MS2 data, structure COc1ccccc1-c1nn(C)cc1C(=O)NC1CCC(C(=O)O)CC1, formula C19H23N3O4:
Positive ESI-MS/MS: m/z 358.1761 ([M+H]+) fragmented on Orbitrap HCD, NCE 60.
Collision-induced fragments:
79.0541:4 81.0698:23 118.0650:8 146.0600:11 159.0916:5 160.0759:5 170.0603:4 174.0788:28 187.0866:13 189.1023:9 200.0580:100 215.0817:28
